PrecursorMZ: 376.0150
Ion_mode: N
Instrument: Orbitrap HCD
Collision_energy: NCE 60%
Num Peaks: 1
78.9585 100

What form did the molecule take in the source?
[M-H]-
Which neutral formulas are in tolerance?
C10H14Cl2F5NO4 (+0.7 ppm), C17H13ClNO5P (+0.8 ppm), C12H5ClF5N7 (+2.0 ppm), C11H10Cl2F5N5 (-2.8 ppm), C14H6ClF2N7O2 (-4.5 ppm); 81 CHNOPSFCl formulas within 5 ppm
Which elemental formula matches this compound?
C17H13ClNO5P
Determine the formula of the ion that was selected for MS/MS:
C17H12ClNO5P-
Telltale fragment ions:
78.9585 = metaphosphate
Predicted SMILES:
O=C(Nc1ccc(Cl)cc1)c1cc2ccccc2cc1OP(=O)(O)O
Name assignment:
Naphthol AS-E phosphate
